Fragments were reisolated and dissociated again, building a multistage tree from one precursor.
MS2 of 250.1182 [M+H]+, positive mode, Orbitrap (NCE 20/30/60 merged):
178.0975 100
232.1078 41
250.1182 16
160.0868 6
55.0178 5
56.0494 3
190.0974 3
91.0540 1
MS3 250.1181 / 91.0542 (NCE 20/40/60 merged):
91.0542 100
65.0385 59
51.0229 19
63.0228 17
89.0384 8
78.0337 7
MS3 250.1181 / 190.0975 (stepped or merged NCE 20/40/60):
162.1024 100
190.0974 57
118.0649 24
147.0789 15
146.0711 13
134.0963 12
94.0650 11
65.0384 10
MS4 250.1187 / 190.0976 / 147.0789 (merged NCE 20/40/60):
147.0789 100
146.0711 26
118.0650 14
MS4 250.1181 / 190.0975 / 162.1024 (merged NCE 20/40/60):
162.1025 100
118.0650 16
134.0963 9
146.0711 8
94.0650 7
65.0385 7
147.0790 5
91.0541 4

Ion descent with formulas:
C12H16N3O3+, minus C2H4O2 gives C10H12N3O+, minus C2H3O gives C8H9N3+
C12H16N3O3+, minus C2H4O2 gives C10H12N3O+, minus CO gives C9H12N3+
{"formula": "C12H15N3O3", "smiles": "Cc1cc(=O)n(CCC(=O)O)c2nn(C)c(C)c12"}
